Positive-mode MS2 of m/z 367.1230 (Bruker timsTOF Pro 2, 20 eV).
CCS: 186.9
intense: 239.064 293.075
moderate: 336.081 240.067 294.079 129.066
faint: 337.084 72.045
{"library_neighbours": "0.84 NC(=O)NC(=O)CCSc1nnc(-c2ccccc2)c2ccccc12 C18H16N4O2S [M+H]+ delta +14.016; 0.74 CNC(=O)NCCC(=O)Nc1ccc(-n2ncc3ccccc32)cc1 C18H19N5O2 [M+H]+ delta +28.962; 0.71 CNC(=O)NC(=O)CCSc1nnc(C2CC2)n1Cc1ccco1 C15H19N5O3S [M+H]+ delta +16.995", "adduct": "[M+H]+", "neutral_mass": "366.1150", "candidate_formulas": "C19H18N4O2S (+1.8 ppm), C15H24Cl2F4O (+4.6 ppm), C18H23Cl2F3 (+7.7 ppm); 123 CHNOPSFCl formulas within 10 ppm", "formula": "C19H18N4O2S", "groups": "amide, imide, urea, thioether, benzene ring", "smiles": "CNC(=O)NC(=O)CCSc1nnc(-c2ccccc2)c2ccccc12"}
